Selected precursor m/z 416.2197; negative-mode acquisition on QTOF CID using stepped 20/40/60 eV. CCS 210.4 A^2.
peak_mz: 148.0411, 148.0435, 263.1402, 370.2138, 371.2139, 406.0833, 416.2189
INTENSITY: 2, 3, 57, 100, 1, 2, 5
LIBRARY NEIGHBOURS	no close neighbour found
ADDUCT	[M+HCOO]-
FORMULA	C21H29N3O3
NEUTRAL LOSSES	CH2O2 (formic acid from the adduct) to 370.2138
SMILES	COc1cc(CNC(=O)NC2CCCCC2C#N)ccc1OC1CCCC1
